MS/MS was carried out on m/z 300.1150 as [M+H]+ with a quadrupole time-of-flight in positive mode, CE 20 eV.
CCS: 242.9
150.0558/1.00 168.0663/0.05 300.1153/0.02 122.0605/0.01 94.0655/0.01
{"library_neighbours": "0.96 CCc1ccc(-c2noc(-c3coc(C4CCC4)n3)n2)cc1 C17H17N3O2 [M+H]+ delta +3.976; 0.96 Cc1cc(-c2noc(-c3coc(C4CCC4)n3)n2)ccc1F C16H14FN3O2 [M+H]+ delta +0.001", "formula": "C16H14FN3O2", "smiles": "Cc1ccc(-c2noc(-c3coc(C4CCC4)n3)n2)cc1F"}
